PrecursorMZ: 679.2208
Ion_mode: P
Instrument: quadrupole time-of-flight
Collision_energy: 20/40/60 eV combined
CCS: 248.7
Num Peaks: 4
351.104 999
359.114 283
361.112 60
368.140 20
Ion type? [2M+Na]+
What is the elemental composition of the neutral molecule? C14H15F3N4O2
